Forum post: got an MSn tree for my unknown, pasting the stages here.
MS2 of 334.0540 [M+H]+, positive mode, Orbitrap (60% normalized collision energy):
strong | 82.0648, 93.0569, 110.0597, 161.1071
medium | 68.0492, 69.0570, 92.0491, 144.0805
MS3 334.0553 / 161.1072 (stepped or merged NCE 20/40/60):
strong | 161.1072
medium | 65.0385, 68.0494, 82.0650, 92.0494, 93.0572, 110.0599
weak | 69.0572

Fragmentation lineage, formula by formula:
C15H17BrN3O+, minus C5H4BrNO gives C10H13N2+
State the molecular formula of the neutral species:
C15H16BrN3O
Structure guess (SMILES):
N1(Cc2ccccn2)CCC(Oc2ccncc2Br)C1
